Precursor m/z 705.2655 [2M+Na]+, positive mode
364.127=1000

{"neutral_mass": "341.1376", "formula": "C18H19N3O4", "instrument": "Bruker timsTOF Pro 2", "collision_energy": "20/40/60 eV combined", "ccs": "263.6"}
